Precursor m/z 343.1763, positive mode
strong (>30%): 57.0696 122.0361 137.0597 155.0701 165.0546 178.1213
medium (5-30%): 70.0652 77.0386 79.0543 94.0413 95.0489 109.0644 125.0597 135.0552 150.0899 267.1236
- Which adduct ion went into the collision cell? [M+H]+
- What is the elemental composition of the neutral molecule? C18H22N4O3
- Double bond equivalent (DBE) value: 10
- SMILES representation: COc1cc(OC)cc(C(=O)NCc2ccnc(N3CCCC3)n2)c1
- MS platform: Orbitrap ID-X
- CE: NCE 60
